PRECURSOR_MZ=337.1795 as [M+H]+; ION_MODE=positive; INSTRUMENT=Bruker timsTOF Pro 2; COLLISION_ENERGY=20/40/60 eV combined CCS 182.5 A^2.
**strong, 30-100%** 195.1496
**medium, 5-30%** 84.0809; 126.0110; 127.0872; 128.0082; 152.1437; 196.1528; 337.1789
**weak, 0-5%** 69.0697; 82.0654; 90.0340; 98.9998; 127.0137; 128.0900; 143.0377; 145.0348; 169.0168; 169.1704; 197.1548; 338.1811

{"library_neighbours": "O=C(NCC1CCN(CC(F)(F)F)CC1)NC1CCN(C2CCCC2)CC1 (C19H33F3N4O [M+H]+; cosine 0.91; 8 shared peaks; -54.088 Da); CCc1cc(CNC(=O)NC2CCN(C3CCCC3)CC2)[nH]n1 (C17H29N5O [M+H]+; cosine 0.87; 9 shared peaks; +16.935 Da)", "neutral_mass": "336.1717", "formula": "C17H25ClN4O", "smiles": "O=C(NCc1ccc(Cl)cn1)NC1CCN(C2CCCC2)CC1"}
